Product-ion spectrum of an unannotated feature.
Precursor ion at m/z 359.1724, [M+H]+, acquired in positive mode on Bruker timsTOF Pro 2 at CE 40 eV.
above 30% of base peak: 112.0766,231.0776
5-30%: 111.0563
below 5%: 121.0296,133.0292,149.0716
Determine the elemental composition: C18H22N4O4
Which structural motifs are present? amide; lactam; benzene ring
What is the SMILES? c1cc(C(=O)NC2CCN(C)C(=O)C2)ccc1OCc1noc(CC)n1
